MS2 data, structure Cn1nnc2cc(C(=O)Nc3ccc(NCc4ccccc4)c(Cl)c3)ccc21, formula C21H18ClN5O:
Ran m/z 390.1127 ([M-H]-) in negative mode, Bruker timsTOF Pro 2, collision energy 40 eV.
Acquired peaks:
{"ms2": [[167.002, 56, "C7H4ClN2O-"], [256.028, 17, "C13H7ClN3O-"], [271.052, 100], [299.059, 39]]}
